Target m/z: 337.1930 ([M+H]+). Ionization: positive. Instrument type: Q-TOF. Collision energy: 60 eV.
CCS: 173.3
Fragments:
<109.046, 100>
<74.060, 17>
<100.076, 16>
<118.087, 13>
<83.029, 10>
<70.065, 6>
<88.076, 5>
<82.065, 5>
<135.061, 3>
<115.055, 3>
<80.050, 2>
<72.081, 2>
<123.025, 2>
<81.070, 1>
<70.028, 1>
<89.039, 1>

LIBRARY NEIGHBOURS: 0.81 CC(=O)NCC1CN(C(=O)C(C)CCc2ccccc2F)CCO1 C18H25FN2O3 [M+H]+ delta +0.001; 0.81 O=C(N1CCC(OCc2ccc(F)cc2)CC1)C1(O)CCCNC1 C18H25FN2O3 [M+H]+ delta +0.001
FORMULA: C18H25FN2O3
FRAGMENTS: 109.046 C7H6F+; 100.076 C5H10NO+; 74.060 C3H8NO+
DIAGNOSTIC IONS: 109.046 = fluorobenzyl, 100.076 = methylene-morpholinium
GROUPS: alcohol; urea; benzene ring; morpholine; aryl fluoride
SMILES: O1CCN(C(=O)NCC2(c3ccc(F)cc3)CCCC2)CC1CO
